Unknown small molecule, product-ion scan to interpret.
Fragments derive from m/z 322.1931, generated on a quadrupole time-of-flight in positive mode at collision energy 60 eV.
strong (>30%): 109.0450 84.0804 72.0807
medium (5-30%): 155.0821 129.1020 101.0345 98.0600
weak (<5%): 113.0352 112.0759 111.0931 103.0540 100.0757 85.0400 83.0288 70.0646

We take [M+H]+, so the intact neutral weighs 322.1931 - 1.0073 = 321.1858 Da.
Elemental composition C17H24FN3O2 (+1.8 ppm, RDBE 7), picked from 16 formulas within 10 ppm.
Annotated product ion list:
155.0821 C7H11N2O2+, loss of C10H14FN
129.1020 C6H13N2O+, loss of C11H12FNO
109.0450 C7H6F+, loss of C10H19N3O2; fluorobenzyl
101.0345 C3H5N2O2+, loss of C14H20FN
98.0600 C5H8NO+, loss of C12H17FN2O
84.0804 C5H10N+, loss of C12H15FN2O2
72.0807 C4H10N+, loss of C13H15FN2O2
Annotation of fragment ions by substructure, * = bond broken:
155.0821 *C(=O)NCC(=O)N1CCCC1
129.1020 *NCC(=O)N1CCCC1
101.0345 *NC(=O)NCC(*)=O
98.0600 *C(=O)N1CCCC1
Here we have 1-[2-(3-fluorophenyl)-2-methylpropyl]-3-[2-oxo-2-(pyrrolidin-1-yl)ethyl]urea, C17H24FN3O2, whose SMILES is O=C(NCC(=O)N1CCCC1)NCC(C)(C)c1cccc(F)c1.
